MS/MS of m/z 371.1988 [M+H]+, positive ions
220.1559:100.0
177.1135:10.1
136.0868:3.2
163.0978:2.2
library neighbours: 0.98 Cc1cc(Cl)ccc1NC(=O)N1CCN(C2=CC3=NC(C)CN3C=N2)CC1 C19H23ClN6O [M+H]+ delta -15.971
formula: C19H23FN6O
smiles: CC1CN=C2C=C(N3CCN(C(=O)NCc4cccc(F)c4)CC3)N=CN21
name: N-[(3-FLUOROPHENYL)METHYL]-4-{3-METHYL-2H,3H-IMIDAZO[1,2-C]PYRIMIDIN-7-YL}PIPERAZINE-1-CARBOXAMIDE
instrument: Orbitrap ID-X
collision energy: NCE 60%
